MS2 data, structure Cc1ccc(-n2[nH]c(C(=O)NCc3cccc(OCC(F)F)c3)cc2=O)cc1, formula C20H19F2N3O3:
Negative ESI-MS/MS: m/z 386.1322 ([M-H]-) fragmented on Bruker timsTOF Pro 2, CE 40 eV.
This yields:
65.999 8 C3NO-
120.046 4
130.066 70
131.062 100 C8H7N2-
144.046 4 C9H6NO-
171.057 13
173.072 20 C10H9N2O-
187.050 2 C10H7N2O2-
201.067 5 C11H9N2O2-
320.103 4 C18H14N3O3-
321.112 4 C18H15N3O3-
386.133 31 C20H18F2N3O3-
Ion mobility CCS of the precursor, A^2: 194.0
